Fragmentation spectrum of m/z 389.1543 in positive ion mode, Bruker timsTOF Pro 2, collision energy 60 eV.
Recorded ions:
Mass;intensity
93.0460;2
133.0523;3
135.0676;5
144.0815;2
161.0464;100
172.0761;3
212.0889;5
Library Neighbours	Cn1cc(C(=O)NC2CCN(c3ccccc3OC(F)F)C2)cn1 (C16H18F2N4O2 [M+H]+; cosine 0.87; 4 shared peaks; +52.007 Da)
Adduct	[M+H]+
Formula	C18H18F2N6O2
Name	3-{1-[2-(difluoromethoxy)phenyl]pyrrolidin-3-yl}-1-{[1,2,4]triazolo[1,5-a]pyridin-2-yl}urea
Smiles	O=C(Nc1nc2ccccn2n1)NC1CCN(c2ccccc2OC(F)F)C1
